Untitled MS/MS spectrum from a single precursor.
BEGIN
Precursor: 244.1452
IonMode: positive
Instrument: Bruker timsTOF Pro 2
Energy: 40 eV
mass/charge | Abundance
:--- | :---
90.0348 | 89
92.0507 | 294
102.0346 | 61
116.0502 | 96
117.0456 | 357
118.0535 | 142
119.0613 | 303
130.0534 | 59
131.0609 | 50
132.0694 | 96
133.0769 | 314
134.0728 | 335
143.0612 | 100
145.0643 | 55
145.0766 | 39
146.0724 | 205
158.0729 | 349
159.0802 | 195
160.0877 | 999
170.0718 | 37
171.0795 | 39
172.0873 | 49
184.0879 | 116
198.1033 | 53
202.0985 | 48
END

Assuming [M+H]+, subtracting the adduct gives 244.1452 - 1.0073 = 243.1379 Da for the neutral.
Exam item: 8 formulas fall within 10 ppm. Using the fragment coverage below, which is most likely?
C11H18FN3O2 -1.6 ppm, 14%
C14H17N3O +3.1 ppm, 100%
C12H22NO2P -3.7 ppm, 14%
C7H14FN9 +9.5 ppm, 91%
Formula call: C14H17N3O | +3.1 ppm | RDBE 8
The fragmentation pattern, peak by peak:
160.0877 C9H10N3+, loss of C5H8O
158.0729 C9H8N3+, loss of C5H10O
134.0728 C7H8N3+, loss of C7H10O
133.0769 C8H9N2+, loss of C6H9NO
117.0456 C7H5N2+, loss of C7H13NO
Candidate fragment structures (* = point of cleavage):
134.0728 *N(*)c1nccc(C)c1C#N
117.0456 *c1nccc(C)c1C#N
So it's Cc1ccnc(N2CCOC(C3CC3)C2)c1C#N, which fits C14H17N3O.
